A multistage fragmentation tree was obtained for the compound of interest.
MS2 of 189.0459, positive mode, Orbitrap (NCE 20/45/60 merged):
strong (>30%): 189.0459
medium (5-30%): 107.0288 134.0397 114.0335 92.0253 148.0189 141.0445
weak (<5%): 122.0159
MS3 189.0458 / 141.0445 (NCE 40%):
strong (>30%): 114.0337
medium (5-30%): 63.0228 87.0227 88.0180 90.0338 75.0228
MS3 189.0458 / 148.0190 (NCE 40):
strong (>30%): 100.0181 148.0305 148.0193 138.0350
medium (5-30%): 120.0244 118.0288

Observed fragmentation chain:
C10H6FN2O+, minus CHFO gives C9H5N2+
C10H6FN2O+, minus C2H3N gives C8H3FNO+
{"adduct": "[M+H-H2O]+", "formula": "C10H7FN2O2", "smiles": "Fc1cccc(-n2cccn2)c1C(=O)O"}
